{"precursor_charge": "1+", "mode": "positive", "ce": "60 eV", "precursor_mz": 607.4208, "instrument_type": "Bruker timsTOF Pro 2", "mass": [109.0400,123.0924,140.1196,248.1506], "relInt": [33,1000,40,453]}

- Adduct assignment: [2M+H]+
- Molecular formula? C16H25N5O
- Output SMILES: Cc1n[nH]c(C)c1CCNC(=O)c1cc(C)n(C(C)(C)C)n1
